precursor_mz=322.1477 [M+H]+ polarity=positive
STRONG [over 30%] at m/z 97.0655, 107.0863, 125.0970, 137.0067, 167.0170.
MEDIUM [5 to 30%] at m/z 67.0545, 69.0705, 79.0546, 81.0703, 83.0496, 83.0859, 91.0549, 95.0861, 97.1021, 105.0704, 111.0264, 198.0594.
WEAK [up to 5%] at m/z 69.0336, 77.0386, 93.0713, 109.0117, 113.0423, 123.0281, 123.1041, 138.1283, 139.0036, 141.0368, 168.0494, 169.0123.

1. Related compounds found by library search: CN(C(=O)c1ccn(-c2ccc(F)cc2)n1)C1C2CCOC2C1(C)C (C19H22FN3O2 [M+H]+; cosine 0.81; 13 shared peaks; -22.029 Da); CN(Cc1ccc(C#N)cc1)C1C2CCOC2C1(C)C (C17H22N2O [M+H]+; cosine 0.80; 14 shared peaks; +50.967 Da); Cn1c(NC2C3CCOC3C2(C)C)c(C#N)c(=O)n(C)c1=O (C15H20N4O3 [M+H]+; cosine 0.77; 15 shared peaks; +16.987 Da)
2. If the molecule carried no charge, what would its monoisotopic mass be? 321.1399
3. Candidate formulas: C17H23NO3S (+1.7 ppm), C14H21F2NO5 (+5.1 ppm), C10H23F3N3O3P (-7.8 ppm), C11H23ClF3N3O2 (-8.3 ppm); 33 CHNOPSFCl formulas within 10 ppm
4. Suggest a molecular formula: C17H23NO3S
5. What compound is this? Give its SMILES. CN(C(=O)c1cc2c(s1)CCOC2)C1C2CCOC2C1(C)C
6. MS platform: Bruker timsTOF Pro 2
7. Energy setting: 40 eV
8. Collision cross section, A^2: 177.7
